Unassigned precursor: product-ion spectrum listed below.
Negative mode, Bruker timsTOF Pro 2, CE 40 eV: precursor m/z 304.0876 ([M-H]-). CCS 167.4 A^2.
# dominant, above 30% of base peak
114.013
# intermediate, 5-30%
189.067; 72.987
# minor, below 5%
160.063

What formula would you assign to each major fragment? 189.067 C10H9N2O2-; 114.013 C3H4N3S-. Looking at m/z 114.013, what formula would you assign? C3H4N3S-. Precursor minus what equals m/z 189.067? C3H5N3S. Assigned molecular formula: C13H15N5O2S. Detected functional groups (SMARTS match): amide, urea, benzene ring. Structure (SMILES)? CNC(=O)c1cccc(CNC(=O)Nc2nnc(C)s2)c1.
